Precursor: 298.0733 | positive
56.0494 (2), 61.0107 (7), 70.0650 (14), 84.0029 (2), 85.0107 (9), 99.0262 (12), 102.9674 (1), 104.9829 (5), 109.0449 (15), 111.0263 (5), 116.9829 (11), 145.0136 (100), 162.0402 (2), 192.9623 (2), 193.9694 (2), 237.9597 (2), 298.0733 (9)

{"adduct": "[M+H-H2O]+", "candidate_formulas": "C10H15F2NO8 (0.0 ppm), C12H12F3N5S (+0.1 ppm), C8H18ClN5O4S (-0.7 ppm), C14H18FNO2S2 (+0.9 ppm); 28 CHNOPSFCl formulas within 5 ppm", "formula": "C14H18FNO2S2", "fragments": "145.0136 C6H9S2+; 109.0449 C7H6F+; 70.0650 C4H8N+", "groups": "amide; alcohol; thioether; benzene ring; aryl fluoride", "smiles": "O=C(Cc1ccc(F)cc1)NCC1(O)CSCCSC1", "instrument": "Orbitrap ID-X", "collision_energy": "stepped or merged NCE 20/30/60"}
